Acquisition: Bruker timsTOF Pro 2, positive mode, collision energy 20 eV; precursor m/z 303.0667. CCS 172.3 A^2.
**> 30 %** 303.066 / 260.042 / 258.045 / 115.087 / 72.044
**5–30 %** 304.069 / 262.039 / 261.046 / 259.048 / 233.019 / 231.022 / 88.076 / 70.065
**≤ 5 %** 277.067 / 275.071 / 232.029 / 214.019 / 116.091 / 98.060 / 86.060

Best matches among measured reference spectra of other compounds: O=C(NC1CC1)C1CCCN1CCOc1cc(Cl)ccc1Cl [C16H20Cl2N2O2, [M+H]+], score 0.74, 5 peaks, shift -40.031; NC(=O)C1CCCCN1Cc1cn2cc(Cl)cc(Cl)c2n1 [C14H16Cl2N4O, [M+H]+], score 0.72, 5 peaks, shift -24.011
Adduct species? [M+H]+
Formula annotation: C13H16Cl2N2O2
Exam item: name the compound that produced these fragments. 2-[2-(3,4-dichlorophenyl)morpholin-4-yl]propanamide
Elucidated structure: CC(C(N)=O)N1CCOC(c2ccc(Cl)c(Cl)c2)C1
